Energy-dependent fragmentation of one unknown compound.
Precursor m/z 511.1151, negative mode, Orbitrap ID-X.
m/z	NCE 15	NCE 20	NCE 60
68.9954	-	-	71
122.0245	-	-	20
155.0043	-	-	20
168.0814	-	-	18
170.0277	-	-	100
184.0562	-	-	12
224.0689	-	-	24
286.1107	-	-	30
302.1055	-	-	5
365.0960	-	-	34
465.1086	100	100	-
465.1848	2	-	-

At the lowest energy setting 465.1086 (C22H20F3N2O4S-) is the base peak; at the highest, 170.0277 (C7H8NO2S-) is.
How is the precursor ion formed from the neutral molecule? [M+HCOO]-
Assigned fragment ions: 465.1086 C22H20F3N2O4S-, 224.0689 C12H9F3N-, 170.0277 C7H8NO2S-, 168.0814 C12H10N-, 155.0043 C6H5NO2S-, 68.9954 CF3-
State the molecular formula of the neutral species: C22H21F3N2O4S
Class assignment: Benzenoids > Benzene and substituted derivatives > Anilides
Proposed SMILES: Cc1c(C(=O)Nc2ccc(S(C)(=O)=O)cc2)cn(CCO)c1-c1ccccc1C(F)(F)F
Putative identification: Esaxerenone
